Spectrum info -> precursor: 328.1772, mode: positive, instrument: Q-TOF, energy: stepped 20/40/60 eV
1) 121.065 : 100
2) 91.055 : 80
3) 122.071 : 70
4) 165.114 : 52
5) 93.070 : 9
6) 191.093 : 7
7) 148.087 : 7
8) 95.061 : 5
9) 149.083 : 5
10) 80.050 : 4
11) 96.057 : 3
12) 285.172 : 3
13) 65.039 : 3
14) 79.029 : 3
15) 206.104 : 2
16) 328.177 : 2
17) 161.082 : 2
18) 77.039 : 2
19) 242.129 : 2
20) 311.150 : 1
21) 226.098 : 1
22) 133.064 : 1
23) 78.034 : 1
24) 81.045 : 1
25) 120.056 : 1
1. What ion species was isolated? [M+H]+
2. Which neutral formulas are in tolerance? C17H21N5O2 (+1.2 ppm), C13H26FNO7 (+1.8 ppm), C17H29NOS2 (+2.6 ppm), C12H22ClN9 (+3.8 ppm), C14H25N5O2S (-9.1 ppm); 30 CHNOPSFCl formulas within 10 ppm
3. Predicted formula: C17H21N5O2
4. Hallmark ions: 91.055 = benzyl/tropylium
5. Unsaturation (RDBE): 10
6. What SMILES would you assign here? COc1ccccc1CNC(=O)N1CCN(c2ncccn2)CC1
